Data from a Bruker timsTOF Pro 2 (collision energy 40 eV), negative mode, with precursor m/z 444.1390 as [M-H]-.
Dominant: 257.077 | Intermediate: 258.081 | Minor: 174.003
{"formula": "C22H24FN3O4S", "rdbe": "12", "smiles": "O=C1CC(N2CCC(NS(=O)(=O)c3ccc(F)cc3)CC2)C(=O)N1Cc1ccccc1"}
